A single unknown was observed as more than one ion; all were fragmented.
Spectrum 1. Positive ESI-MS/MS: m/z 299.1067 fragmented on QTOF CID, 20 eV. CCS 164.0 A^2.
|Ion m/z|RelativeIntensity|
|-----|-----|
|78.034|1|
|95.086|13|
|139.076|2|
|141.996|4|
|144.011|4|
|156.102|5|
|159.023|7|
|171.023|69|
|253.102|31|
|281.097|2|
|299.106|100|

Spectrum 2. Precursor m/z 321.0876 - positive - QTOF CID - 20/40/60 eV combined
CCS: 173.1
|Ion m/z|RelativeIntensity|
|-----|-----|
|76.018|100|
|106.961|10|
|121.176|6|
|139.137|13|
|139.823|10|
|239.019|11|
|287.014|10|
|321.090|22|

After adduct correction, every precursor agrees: 298.0994 from 299.1067 as [M+H]+, 298.0984 from 321.0876 as [M+Na]+.
{"formula": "C13H18N2O4S", "fragments": "from the [M+H]+ precursor, 253.102 C12H17N2O2S+; 171.023 C6H7N2O2S+; 156.102 C8H14NO2+; 141.996 C5H4NO2S+; 95.086 C7H11+", "smiles": "O=C(O)C1CCC(CNS(=O)(=O)c2cccnc2)CC1"}
